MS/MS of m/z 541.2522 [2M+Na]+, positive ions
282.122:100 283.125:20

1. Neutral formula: C14H17N3O2
2. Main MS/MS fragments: 282.122 C14H17N3NaO2+
3. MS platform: Bruker timsTOF Pro 2
4. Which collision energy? 20 eV
5. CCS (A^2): 223.1
